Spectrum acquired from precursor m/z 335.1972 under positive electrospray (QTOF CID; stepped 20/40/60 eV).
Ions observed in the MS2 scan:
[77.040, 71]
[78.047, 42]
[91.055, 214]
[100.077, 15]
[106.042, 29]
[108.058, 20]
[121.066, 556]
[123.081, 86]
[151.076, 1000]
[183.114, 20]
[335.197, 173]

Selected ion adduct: [M+H]+
Q: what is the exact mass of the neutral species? 334.1893
Which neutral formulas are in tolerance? C18H26N2O4 (+2.0 ppm), C19H22N6 (-2.0 ppm), C16H28F2N2OS (+2.6 ppm), C13H26F4N2O3 (+5.9 ppm); 27 CHNOPSFCl formulas within 10 ppm
Provide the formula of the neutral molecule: C18H26N2O4
What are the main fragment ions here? 151.076 C9H11O2+, 123.081 C8H11O+, 121.066 C8H9O+, 91.055 C7H7+, 78.047 C6H6+, 77.040 C6H5+
Are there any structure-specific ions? 91.055 = benzyl/tropylium, 77.040 = phenyl
What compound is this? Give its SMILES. COc1ccc(OC)c(CN(C(=O)C2CN(C)CCO2)C2CC2)c1
